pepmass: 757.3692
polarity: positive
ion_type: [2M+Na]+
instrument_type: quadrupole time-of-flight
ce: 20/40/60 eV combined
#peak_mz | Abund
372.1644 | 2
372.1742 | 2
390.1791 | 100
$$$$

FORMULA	C21H25N3O3
FRAGMENTS	390.1791 C21H25N3NaO3+
